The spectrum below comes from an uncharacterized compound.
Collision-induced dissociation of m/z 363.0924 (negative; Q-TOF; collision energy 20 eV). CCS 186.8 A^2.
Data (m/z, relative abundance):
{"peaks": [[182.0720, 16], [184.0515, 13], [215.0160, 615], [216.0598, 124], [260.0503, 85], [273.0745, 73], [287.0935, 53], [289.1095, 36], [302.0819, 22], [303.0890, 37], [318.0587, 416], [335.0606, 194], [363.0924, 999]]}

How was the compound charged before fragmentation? [M-H]-. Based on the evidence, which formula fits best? C19H16N4O2S. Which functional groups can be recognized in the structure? alcohol, thioether, benzene ring, pyrimidine. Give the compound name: 6-{[(2-hydroxyethyl)sulfanyl]methyl}-3-phenyl-2H-[1,2,4]triazino[2,3-c]quinazolin-2-one. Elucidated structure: n12nc(-c3ccccc3)c(=O)nc1c1ccccc1nc2CSCCO.
